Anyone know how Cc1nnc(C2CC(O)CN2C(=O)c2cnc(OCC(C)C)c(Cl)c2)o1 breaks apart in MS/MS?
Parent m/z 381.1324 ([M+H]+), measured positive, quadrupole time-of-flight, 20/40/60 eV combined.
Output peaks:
strong (>30%): 155.9857 [C6H3ClNO2+]
medium (5-30%): 381.1337 [C17H22ClN4O4+] 325.0704 [C13H14ClN4O4+] 212.0482 [C10H11ClNO2+] 127.9904 [C5H3ClNO+] 86.0604 [C4H8NO+]
weak (<5%): 241.0383 [C10H10ClN2O3+] 170.0932 [C7H12N3O2+] 99.9953 [C4H3ClN+] 72.9844
